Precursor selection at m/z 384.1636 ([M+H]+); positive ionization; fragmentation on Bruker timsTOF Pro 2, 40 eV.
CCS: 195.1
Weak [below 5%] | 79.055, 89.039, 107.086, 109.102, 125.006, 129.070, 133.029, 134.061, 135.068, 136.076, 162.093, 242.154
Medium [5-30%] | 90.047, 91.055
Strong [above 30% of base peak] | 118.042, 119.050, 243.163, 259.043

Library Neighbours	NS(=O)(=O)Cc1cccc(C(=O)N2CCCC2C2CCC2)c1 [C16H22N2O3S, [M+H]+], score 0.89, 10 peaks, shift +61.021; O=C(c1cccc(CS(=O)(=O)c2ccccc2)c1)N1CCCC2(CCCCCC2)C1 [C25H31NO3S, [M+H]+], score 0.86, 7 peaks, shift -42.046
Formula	C22H25NO3S
Smiles	O=C(c1cccc(CS(=O)(=O)c2ccccc2)c1)N1CCCC1C1CCC1
